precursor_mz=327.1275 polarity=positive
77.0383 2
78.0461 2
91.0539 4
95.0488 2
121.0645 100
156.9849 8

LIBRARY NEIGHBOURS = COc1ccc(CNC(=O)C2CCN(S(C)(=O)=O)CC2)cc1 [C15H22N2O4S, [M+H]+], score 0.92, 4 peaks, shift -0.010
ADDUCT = [M+H]+
CANDIDATE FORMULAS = C17H24ClO2P (-0.1 ppm), C17H18N4OS (+0.3 ppm), C15H20FN2O3P (+2.0 ppm), C14H19FN4O2S (-3.2 ppm); 24 CHNOPSFCl formulas within 5 ppm
FORMULA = C17H18N4OS
FRAGMENTS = 121.0645 C8H9O+, 91.0539 C7H7+
DIAGNOSTIC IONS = 121.0645 = methoxybenzyl, 91.0539 = benzyl/tropylium, 77.0383 = phenyl
GROUPS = methoxy, thioether, benzene ring, pyrazole
SMILES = COc1ccc(CSc2ccc(-n3nc(C)cc3C)nn2)cc1
INSTRUMENT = Orbitrap ID-X
COLLISION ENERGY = NCE 60%
